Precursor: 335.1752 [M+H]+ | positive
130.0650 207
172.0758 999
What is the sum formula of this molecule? C21H22N2O2. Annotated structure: c1cccc2c1C(CC(=O)NC(C)c1ccccc1)N(C(C)=O)C=C2. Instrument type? Orbitrap ID-X. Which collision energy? 15% (normalized).
